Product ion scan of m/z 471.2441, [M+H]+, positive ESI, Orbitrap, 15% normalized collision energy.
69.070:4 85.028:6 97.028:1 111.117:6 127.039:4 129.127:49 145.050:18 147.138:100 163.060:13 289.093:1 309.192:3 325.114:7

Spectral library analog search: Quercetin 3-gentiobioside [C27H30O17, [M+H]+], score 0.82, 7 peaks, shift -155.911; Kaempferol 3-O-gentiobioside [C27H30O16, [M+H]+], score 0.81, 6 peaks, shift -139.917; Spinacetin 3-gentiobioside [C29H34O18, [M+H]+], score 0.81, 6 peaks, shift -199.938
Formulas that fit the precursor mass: C20H38O12 (+1.1 ppm), C25H40ClO4P (+3.3 ppm), C15H32F2N10O3S (+4.4 ppm), C23H36FN2O5P (+4.8 ppm); 83 CHNOPSFCl formulas within 5 ppm
Formula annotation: C20H38O12
Parent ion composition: C20H39O12+
Name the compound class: Lipids and lipid-like molecules > Fatty Acyls > Fatty acyl glycosides
Annotation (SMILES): CC(C)CCC(O)CCOC1OC(CO)C(O)C(O)C1OC1OC(CO)C(O)C(O)C1O
